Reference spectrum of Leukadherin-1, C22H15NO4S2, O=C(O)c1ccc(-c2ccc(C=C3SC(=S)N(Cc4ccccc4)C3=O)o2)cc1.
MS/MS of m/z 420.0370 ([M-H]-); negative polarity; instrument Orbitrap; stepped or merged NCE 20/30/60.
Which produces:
mz 57.9752 intens 99; mz 201.9910 intens 8; mz 229.9857 intens 21; mz 284.9913 intens 43; mz 376.0456 intens 100; mz 420.0357 intens 27
